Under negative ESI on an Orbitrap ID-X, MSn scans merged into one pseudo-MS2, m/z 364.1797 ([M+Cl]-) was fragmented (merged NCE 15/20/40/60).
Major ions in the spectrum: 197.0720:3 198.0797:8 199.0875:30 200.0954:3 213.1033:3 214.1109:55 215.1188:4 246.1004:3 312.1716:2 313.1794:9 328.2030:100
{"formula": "C19H27N3O2", "rdbe": "8", "name": "6-(dimethylamino)-3-[(2,6-dimethyl-4-morpholinyl)methyl]-2-methyl-4-quinolinol", "smiles": "Cc1[nH]c2ccc(N(C)C)cc2c(=O)c1CN1CC(C)OC(C)C1"}
